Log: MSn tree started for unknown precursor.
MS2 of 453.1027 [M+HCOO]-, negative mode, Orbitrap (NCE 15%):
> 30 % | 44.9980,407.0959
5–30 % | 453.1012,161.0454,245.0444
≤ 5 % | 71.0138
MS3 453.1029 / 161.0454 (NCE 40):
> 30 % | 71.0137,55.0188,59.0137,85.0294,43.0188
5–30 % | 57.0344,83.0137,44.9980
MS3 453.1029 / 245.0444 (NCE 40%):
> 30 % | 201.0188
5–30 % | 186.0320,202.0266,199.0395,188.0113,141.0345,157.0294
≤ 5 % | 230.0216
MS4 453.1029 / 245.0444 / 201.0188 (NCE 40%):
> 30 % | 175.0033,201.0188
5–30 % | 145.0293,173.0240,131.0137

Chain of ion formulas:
C20H21O12-, minus C14H12O7 gives C6H9O5-
C20H21O12-, minus C7H12O7 gives C13H9O5-, minus C2H4O gives C11H5O4-
{"formula": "C19H20O10", "class": "1-benzopyrans", "np_class": "Polyketides; Chromanes; Chromones", "name": "Khelloside", "smiles": "COc1c2ccoc2cc2oc(COC3OC(CO)C(O)C(O)C3O)cc(=O)c12"}
